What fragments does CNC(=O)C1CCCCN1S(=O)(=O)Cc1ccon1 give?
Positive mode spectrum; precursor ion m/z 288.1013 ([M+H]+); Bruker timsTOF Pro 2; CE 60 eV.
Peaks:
faint [below 5%]: m/z 79.0542 94.0654
moderate [5-30%]: m/z 68.0498 80.0498 81.0577 82.0290 83.0728
intense [above 30% of base peak]: m/z 82.0655 84.0811 96.0813
Collision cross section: 156.7
